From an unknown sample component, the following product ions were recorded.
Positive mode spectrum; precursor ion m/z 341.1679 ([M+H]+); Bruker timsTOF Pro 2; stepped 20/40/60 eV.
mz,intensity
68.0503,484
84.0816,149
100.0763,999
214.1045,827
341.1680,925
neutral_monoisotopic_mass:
340.1598
Which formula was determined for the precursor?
C17H23F2N2O3+
Assign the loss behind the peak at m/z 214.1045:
C6H9NO2
Determine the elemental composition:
C17H22F2N2O3
Degree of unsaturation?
7
Top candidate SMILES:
COC1CNC(C(=O)N2CCC(Oc3ccc(F)cc3F)CC2)C1
State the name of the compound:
4-(2,4-difluorophenoxy)-1-[(2S,4S)-4-methoxypyrrolidine-2-carbonyl]piperidine
